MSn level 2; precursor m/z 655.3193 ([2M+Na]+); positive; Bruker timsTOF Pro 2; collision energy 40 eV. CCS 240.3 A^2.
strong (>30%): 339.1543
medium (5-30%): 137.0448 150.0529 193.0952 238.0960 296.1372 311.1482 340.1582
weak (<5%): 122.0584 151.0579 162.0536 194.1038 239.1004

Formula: C15H20N6O2
Smiles: CNC(=O)CC1(O)CCCN(c2nnnn2-c2ccccc2)C1
